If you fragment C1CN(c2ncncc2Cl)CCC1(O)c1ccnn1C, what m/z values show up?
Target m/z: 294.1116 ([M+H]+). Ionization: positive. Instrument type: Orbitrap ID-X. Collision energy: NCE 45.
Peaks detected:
m_z:83.0600, height:7, label:C4H7N2+
m_z:91.0538, height:4
m_z:131.0003, height:19
m_z:135.0914, height:60, label:C8H11N2+
m_z:137.0707, height:4, label:C7H9N2O+
m_z:142.0163, height:100, label:C5H5ClN3+
m_z:147.0911, height:5, label:C9H11N2+
m_z:154.0054, height:3
m_z:159.0786, height:13, label:C9H9N3+
m_z:203.0510, height:63
